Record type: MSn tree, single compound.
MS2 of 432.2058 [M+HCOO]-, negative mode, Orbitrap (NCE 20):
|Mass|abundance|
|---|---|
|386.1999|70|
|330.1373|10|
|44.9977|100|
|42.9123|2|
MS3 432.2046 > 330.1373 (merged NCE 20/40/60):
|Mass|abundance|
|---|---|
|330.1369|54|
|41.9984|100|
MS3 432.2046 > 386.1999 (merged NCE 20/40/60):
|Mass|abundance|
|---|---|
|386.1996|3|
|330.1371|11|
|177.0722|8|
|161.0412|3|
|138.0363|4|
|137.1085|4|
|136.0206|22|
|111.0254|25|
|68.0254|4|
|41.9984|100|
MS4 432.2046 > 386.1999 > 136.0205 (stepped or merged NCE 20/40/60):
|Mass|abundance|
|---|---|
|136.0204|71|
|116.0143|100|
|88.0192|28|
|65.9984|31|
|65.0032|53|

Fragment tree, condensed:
C21H27FN5O4- -(C5H10O2)-> C16H17FN5O2-
C21H27FN5O4- -(CH2O2)-> C20H25FN5O2- -(C13H22N4O)-> C7H3FNO-
formula: C20H26FN5O2
smiles: CC1(C)CC(NC(=O)N2CCC(Cn3ccnn3)CC2)c2ccc(F)cc2O1
